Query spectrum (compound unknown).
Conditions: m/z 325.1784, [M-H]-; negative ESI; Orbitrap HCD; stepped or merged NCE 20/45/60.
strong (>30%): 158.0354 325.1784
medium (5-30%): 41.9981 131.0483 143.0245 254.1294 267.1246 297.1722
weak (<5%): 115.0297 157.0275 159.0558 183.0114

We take [M-H]-, so the intact neutral weighs 325.1784 + 1.0073 = 326.1857 Da.
At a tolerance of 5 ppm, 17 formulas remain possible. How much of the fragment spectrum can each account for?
C9H24ClFN10 -0.4 ppm, 89%
C17H22N6O +0.5 ppm, 90%
C14H23FN6O2 -3.0 ppm, 39%
C16H26F4O2 -3.7 ppm, 66%
The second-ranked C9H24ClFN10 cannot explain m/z 41.9981, whereas C17H22N6O assigns it as CNO-.
C17H22N6O explains the most fragment signal, so it is taken as the formula (+0.5 ppm, 10 rings plus double bonds).
Assigned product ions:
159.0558 C9H7N2O-, loss of C8H14N4
115.0297 C7H3N2-, loss of C10H18N4O
41.9981 CNO-, loss of C16H21N5; cyanate
Verdict: CCn1nnnc1-c1cccc(NC(=O)N2CCC(C3CC3)C2)c1 (formula C17H22N6O).
